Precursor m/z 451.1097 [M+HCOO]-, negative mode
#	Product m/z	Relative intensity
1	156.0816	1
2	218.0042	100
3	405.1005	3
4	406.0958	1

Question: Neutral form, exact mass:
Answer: 406.1118
Question: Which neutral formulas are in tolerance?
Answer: C20H23ClN2O3S (-0.7 ppm), C18H22ClF3N2OS (+5.3 ppm), C20H17F3N2O4 (-6.3 ppm); 200 CHNOPSFCl formulas within 10 ppm
Question: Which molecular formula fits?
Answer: C20H23ClN2O3S
Question: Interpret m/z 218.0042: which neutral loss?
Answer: C13H15NO3
Question: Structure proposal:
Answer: c1(Cl)ccc(S(=O)(=O)N(C)C)cc1C(=O)NCC1CCCc2ccccc21
Question: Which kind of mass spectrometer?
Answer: Bruker timsTOF Pro 2
Question: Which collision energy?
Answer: 40 eV
Question: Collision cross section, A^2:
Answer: 202.5
